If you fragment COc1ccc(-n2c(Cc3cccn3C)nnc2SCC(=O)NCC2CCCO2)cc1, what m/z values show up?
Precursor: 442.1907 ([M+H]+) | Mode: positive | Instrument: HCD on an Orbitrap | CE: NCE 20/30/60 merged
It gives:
94.0646 <0.79>
106.0646 <0.06>
119.0599 <0.07>
120.0802 <0.02>
180.0586 <0.02>
232.0537 <0.02>
341.1072 <1.00>
442.1930 <0.36>
